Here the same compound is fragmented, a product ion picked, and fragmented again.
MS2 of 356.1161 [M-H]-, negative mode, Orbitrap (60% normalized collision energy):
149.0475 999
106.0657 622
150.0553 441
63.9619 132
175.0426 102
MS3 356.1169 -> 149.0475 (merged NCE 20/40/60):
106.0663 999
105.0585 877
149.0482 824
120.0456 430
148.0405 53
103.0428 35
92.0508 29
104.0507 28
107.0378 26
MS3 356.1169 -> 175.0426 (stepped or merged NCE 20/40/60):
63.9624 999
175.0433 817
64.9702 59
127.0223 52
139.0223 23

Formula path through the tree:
C16H22NO6S- -(C8H15O4S)-> C8H7NO2-
C16H22NO6S- -(C9H11NO3)-> C7H11O3S-
1. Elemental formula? C16H23NO6S
2. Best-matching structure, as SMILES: COC(CS(=O)(=O)Nc1ccc(C(=O)O)cc1C)C1CCOCC1
